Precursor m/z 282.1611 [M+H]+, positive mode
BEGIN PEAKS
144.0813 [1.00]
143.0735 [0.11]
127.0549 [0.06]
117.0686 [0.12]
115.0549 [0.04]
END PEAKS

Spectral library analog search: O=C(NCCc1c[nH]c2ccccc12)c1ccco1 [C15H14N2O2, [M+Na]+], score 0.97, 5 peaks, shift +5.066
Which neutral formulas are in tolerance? C9H21ClFN7 (+2.6 ppm), C17H19N3O (+3.6 ppm), C12H19F4N3 (+8.2 ppm); 14 CHNOPSFCl formulas within 10 ppm
What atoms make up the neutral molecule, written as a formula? C17H19N3O
Annotate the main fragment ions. 144.0813 C10H10N+, 143.0735 C10H9N+, 127.0549 C10H7+, 115.0549 C9H7+
Compute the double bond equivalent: 10
Resolved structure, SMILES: N#CC1(C(=O)NCCc2c[nH]c3ccccc23)CCCC1
Instrument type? Bruker timsTOF Pro 2
Which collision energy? 40 eV
